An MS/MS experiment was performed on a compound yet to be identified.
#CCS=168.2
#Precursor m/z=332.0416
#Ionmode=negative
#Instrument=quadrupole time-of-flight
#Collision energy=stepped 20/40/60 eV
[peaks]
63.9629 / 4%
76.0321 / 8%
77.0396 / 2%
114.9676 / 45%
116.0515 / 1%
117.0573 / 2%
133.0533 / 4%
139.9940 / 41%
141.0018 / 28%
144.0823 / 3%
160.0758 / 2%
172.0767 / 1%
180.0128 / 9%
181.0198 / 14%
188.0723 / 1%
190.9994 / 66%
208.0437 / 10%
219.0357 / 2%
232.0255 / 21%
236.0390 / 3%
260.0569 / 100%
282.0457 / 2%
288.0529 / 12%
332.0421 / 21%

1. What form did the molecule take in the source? [M-H]-
2. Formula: C13H13F2NO5S
3. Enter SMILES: C1CC(C(=O)O)N(C(=O)c2ccc(S(=O)(=O)C(F)F)cc2)C1
4. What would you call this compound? (2S)-1-(4-difluoromethanesulfonylbenzoyl)pyrrolidine-2-carboxylic acid
